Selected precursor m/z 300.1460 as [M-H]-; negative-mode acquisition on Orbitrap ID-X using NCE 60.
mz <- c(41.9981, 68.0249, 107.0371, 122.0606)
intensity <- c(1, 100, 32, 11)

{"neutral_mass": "301.1539", "formula": "C15H19N5O2", "precursor_ion": "C15H18N5O2-", "fragments": "122.0606 C7H8NO-; 68.0249 C2H2N3-", "smiles": "COc1cccc(NC(=O)N2CCCC2Cn2cncn2)c1"}
